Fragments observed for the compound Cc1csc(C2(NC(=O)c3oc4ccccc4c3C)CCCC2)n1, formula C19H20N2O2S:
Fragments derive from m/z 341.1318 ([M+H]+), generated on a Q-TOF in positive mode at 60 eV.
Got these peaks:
ProductMz, I [%]
67.0548, 9
72.0033, 4
73.0112, 15
77.0392, 3
94.0657, 3
100.0220, 100
103.0547, 7
112.0219, 37
132.0812, 8
137.0298, 23
138.0373, 29
150.0375, 15
151.0452, 16
159.0443, 14
164.0533, 23
166.0688, 77
